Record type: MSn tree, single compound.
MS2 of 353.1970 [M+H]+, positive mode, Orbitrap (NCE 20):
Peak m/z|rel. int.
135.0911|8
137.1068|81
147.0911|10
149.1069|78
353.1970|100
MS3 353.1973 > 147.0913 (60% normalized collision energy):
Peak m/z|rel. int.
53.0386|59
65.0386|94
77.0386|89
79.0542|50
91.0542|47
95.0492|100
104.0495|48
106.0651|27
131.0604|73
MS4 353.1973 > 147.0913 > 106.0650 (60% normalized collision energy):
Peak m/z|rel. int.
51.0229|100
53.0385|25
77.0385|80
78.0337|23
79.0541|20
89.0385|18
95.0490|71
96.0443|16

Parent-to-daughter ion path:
C20H25N4O2+ -(C11H14N2O2)-> C9H11N2+ -(C2H3N)-> C7H8N+
1. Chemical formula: C20H24N4O2
2. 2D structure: Cn1nc2c(c1CNC(=O)c1cccc(C(=O)NC3CC3)c1)CCCC2
